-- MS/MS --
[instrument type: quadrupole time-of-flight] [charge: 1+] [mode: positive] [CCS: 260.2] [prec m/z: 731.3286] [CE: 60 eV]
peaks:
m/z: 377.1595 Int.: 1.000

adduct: [2M+Na]+
neutral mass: 354.1692
formula: C19H22N4O3
precursor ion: C38H44N8NaO6+
